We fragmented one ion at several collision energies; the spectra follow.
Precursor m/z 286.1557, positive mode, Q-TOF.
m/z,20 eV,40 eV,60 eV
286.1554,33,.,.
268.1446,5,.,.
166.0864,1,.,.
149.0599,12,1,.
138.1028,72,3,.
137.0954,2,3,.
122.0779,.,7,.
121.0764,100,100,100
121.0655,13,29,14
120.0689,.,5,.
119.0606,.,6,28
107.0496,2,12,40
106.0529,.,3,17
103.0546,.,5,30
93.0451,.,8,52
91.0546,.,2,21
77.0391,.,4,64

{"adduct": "[M+H]+", "fragments": "149.0599 C9H9O2+; 138.1028 C7H12N3+; 121.0764 C7H9N2+; 121.0655 C8H9O+; 119.0606 C7H7N2+; 107.0496 C7H7O+; 106.0529 C6H6N2+; 103.0546 C8H7+", "formula": "C16H19N3O2", "smiles": "Cc1nccnc1C(C)NC(=O)CCc1cccc(O)c1"}
